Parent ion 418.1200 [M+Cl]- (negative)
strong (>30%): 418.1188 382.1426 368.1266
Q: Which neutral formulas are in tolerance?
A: C18H18FN7O2 (0.0 ppm), C10H19F6N7O2 (+0.4 ppm), C19H26ClNO5 (+1.7 ppm), C20H22ClN5O (-1.8 ppm), C17H25N3O5S (-2.3 ppm); 47 CHNOPSFCl formulas within 5 ppm
Q: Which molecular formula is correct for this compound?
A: C17H25N3O5S
Q: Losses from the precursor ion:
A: ClH (hydrogen chloride) to 382.1426
Q: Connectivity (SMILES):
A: C1CCC(CNC(=O)c2cc(S(N)(=O)=O)cc(OC)c2OC)N1CC=C
Q: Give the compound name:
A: Veralipride
Q: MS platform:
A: Orbitrap ID-X
Q: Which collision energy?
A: NCE 15%
